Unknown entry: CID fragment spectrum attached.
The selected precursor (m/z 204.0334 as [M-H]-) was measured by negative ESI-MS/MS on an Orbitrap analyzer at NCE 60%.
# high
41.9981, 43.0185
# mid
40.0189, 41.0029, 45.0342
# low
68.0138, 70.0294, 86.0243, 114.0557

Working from [M-H]-: M = 204.0334 + 1.0073 = 205.0407 Da.
Considering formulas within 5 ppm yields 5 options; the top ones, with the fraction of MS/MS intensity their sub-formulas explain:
C10H8ClN3 0.0 ppm, 6%
C7H11NO4S -1.0 ppm, 100%
C5H5F2N5O2 -2.2 ppm, 88%
C8H4FN5O +3.4 ppm, 85%
C6H9FN3O2P -4.7 ppm, 100%
Coverage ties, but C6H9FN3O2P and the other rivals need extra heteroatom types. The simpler C7H11NO4S is right (-1.0 ppm; RDBE 3).
Assign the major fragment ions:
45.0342 C2H5O-, loss of C5H5NO3S
43.0185 C2H3O-, loss of C5H7NO3S
41.9981 CNO-, loss of C6H10O3S; cyanate
41.0029 C2HO-, loss of C5H9NO3S
40.0189 C2H2N-, loss of C5H8O4S
What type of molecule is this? Organic acids and derivatives > Carboxylic acids and derivatives > Amino acids, peptides, and analogues
The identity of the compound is CCOC(=O)N1CSCC1C(=O)O, formula C7H11NO4S.
